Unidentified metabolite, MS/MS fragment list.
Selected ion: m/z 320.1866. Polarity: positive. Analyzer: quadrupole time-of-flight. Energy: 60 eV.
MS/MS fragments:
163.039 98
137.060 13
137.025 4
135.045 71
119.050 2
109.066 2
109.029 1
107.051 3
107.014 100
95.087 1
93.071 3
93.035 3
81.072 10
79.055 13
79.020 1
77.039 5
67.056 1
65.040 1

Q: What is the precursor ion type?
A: [M+H]+
Q: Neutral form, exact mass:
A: 319.1784
Q: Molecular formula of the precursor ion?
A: C18H26NO4+
Q: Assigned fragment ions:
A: 163.039 C9H7O3+; 135.045 C8H7O2+; 107.014 C6H3O2+
Q: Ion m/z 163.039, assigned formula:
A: C9H7O3+
Q: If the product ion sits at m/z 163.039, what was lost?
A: C9H19NO
Q: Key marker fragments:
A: 77.039 = phenyl
Q: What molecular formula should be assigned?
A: C18H25NO4
Q: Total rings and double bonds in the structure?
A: 7
Q: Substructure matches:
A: amide; alcohol; benzene ring
Q: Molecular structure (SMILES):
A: O=C(NC(CCO)C1CCCCC1)c1ccc2c(c1)OCCO2
